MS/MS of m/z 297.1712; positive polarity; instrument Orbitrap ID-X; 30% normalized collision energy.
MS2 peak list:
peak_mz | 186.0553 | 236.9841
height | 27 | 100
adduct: [M+H-H2O]+
formula: C17H22N4O2
